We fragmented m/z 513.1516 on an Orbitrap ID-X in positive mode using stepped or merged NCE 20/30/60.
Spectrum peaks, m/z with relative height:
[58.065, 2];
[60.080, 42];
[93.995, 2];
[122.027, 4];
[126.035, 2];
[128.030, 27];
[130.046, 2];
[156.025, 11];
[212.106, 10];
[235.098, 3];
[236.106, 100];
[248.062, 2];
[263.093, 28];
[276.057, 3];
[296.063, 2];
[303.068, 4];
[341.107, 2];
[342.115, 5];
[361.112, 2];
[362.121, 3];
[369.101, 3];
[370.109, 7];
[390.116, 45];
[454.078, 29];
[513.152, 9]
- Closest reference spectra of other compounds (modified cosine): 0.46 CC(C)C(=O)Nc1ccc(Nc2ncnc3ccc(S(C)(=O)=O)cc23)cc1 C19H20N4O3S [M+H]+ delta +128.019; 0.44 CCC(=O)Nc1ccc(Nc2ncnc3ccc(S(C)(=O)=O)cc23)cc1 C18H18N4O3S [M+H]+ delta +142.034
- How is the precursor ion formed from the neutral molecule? [M+H]+
- Chemical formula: C24H22F2N6O3S
- What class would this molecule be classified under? Carbonyl compounds
- What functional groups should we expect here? ketone; aniline nitrogen; sulfonamide; benzene ring; pyridine; pyrimidine; aryl fluoride
- Give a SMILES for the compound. CCN(C)S(=O)(=O)Nc1ccc(F)c(C(=O)c2c[nH]c3ncc(-c4cnc(C5CC5)nc4)cc23)c1F
